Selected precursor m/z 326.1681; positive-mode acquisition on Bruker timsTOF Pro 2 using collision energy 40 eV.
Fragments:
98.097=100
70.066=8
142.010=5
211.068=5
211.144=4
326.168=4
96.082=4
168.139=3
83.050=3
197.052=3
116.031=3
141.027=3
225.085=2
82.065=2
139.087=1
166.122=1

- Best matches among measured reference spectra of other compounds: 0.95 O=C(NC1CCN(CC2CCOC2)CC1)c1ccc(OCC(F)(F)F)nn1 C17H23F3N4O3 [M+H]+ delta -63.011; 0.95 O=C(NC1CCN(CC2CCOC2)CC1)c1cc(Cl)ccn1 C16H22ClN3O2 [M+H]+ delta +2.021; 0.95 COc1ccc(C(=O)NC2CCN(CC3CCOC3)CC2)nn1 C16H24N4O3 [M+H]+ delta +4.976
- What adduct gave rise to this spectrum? [M+H]+
- Mass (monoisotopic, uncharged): 325.1602
- Possible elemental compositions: C19H23N3S (-1.4 ppm), C16H21F2N3O2 (+2.0 ppm), C21H24ClN (+3.4 ppm), C18H28ClNS (-7.0 ppm); 29 CHNOPSFCl formulas within 10 ppm
- What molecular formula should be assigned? C16H21F2N3O2
- PRECURSOR_FORMULA: C16H22F2N3O2+
- Give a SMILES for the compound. n1cc(F)cc(F)c1C(=O)NC1CCN(CC2CCOC2)CC1
